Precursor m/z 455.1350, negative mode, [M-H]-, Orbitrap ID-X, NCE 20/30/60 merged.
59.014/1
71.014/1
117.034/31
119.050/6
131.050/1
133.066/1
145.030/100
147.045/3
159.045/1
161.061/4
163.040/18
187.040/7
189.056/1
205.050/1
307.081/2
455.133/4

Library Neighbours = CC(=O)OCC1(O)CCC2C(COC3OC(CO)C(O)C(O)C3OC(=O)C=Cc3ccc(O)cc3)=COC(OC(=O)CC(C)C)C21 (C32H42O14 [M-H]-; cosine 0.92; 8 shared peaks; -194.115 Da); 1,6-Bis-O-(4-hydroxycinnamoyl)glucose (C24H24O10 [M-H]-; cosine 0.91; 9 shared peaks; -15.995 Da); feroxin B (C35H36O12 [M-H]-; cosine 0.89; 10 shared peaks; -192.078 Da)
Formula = C24H24O9
Fragments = 187.040 C11H7O3-; 163.040 C9H7O3-; 161.061 C10H9O2-; 145.030 C9H5O2-; 119.050 C8H7O-; 117.034 C8H5O-
Class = Cinnamic acids and derivatives / Cinnamic acid esters
Groups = ester, phenol, alcohol, glycoside, benzene ring
Smiles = O=C(C=Cc1ccc(O)cc1)OCC1OC(OC(=O)C=Cc2ccccc2)C(O)C(O)C1O
